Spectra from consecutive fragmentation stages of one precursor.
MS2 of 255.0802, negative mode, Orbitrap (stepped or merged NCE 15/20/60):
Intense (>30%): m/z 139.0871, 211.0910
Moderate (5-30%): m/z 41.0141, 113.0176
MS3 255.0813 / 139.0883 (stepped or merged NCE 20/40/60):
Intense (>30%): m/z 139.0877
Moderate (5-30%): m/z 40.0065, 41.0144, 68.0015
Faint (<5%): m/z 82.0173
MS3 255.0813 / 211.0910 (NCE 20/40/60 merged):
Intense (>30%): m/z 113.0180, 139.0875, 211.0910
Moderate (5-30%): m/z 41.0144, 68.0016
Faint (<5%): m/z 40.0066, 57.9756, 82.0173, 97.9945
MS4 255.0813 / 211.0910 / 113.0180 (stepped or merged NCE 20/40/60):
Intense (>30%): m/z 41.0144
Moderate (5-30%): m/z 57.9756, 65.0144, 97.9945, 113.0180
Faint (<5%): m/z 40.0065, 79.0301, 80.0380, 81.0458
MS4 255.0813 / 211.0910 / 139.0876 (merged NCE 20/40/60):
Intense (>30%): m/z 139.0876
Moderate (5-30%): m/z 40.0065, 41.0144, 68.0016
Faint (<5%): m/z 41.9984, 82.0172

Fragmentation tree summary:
C11H15N2O3S-, minus CO2 gives C10H15N2OS-, minus C6H10O gives C4H5N2S-
1. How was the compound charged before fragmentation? [M-H]-
2. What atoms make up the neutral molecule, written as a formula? C11H16N2O3S
3. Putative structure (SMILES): CC(C)(C)CC(=O)Nc1nc(CC(=O)O)cs1
